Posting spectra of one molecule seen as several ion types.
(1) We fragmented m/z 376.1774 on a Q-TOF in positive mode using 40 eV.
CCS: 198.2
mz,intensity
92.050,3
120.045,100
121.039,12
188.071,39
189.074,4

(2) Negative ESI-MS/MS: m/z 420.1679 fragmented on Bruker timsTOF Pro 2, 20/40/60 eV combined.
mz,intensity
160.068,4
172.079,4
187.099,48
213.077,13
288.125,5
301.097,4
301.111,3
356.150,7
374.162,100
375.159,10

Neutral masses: 375.1701 from 376.1774 as [M+H]+, 375.1697 from 420.1679 as [M+HCOO]-.
Q: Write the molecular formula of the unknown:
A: C21H21N5O2
Q: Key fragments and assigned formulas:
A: from the [M+H]+ precursor, 188.071 C11H10NO2+; 120.045 C7H6NO+
Q: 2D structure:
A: CCc1n[nH]c(-c2ccccc2NC(=O)c2ccc(NC(=O)C3CC3)cc2)n1
